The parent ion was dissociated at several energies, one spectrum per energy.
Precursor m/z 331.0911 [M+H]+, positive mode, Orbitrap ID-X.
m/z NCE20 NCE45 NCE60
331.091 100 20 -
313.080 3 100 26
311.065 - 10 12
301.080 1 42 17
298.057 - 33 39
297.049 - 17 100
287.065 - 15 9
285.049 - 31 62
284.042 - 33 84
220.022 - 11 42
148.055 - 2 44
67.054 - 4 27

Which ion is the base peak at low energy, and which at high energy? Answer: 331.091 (C17H16FN2O2S+) and 297.049 (C16H10FN2OS+), respectively.
FORMULA: C17H15FN2O2S
SMILES: O=c1[nH]c(C2CCOCC2)nc2cc(-c3ccc(F)cc3)sc12
